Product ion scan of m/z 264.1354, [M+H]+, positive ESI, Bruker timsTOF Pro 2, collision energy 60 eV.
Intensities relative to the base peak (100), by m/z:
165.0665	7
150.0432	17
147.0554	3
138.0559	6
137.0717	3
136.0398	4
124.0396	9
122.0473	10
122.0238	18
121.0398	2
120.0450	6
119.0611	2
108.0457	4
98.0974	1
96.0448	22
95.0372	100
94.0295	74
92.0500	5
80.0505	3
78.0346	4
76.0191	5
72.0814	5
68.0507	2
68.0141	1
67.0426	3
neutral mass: 263.1270
precursor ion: C13H18N3O3+
fragments: 96.0448 C5H6NO+, 95.0372 C5H5NO+, 94.0295 C5H4NO+
formula: C13H17N3O3
rdbe: 7
groups: amide; phenol; pyridine; pyrrolidine
smiles: CC(NC(=O)c1cncc(O)c1)C(=O)N1CCCC1
